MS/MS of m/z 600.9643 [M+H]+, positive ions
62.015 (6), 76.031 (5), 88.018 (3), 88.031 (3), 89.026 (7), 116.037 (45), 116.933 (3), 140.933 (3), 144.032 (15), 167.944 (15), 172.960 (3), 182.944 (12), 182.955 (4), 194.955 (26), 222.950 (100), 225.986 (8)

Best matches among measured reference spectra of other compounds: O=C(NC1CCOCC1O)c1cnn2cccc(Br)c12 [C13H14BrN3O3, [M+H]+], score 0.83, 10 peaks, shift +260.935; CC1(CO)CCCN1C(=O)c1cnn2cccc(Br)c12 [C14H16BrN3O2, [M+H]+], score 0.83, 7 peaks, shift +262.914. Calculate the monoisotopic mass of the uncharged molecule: 599.9563. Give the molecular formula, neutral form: C25H19Br2ClN4O2. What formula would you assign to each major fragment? 222.950 C8H4BrN2O+; 194.955 C7H4BrN2+; 116.037 C7H4N2+. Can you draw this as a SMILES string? c1(Br)ccc(C(=O)N2CCN(C(=O)c3cnn4cc(Br)ccc34)CC2c2ccc(Cl)cc2)cc1. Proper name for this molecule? eIF4A3-IN-2. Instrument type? Orbitrap ID-X, MSn scans merged into one pseudo-MS2. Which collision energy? merged NCE 20/30/40/60.
